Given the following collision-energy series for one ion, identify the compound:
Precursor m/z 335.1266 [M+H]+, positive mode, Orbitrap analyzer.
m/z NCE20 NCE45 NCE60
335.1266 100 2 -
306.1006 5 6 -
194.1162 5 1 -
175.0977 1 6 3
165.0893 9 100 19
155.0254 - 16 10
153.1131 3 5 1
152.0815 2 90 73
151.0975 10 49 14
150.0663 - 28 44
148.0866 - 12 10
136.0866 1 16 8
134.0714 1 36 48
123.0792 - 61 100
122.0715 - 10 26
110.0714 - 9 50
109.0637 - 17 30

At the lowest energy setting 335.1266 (C16H20ClN4O2+) is the base peak; at the highest, 123.0792 (C6H9N3+) is.
Q: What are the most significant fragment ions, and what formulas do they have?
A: 155.0254 C8H8ClO+; 152.0815 C7H10N3O+; 151.0975 C7H11N4+; 150.0663 C7H8N3O+; 148.0866 C8H10N3+; 136.0866 C7H10N3+; 134.0714 C7H8N3+; 123.0792 C6H9N3+
Q: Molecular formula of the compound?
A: C16H19ClN4O2
Q: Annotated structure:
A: Cc1cc(Cl)ccc1OCC(=O)Nc1cn[nH]c1C1CCNC1
